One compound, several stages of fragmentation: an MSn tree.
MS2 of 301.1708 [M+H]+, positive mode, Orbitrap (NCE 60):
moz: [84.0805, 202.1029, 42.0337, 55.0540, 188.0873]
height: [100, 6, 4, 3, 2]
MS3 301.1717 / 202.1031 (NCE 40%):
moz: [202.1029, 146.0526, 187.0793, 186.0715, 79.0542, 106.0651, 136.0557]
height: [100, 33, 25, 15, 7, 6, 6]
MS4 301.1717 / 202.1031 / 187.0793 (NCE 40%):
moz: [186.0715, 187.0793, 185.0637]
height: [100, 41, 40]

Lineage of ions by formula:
C18H22FN2O+, minus C5H9NO gives C13H13FN+, minus CH3 gives C12H10FN+
Composition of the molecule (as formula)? C18H21FN2O
Which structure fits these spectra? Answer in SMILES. c1(F)ccc(-n2c(C)cc(C(=O)CN3CCCC3)c2C)cc1
